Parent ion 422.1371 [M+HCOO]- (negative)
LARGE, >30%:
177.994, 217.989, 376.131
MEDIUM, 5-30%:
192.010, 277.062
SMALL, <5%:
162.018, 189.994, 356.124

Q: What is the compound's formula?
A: C16H22F3N3O2S
Q: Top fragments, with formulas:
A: 376.131 C16H21F3N3O2S-; 277.062 C11H12F3N2OS-; 217.989 C8H3F3NOS-; 192.010 C7H5F3NS-; 177.994 C6H3F3NS-
Q: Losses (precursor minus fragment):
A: CH2O2 (formic acid from the adduct) to 376.131
Q: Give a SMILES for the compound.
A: CCN(CC(=O)NC(C)(C)C)C(=O)CSc1ccc(C(F)(F)F)cn1
Q: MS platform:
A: Bruker timsTOF Pro 2
Q: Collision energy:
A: 20 eV
Q: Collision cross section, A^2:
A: 195.0
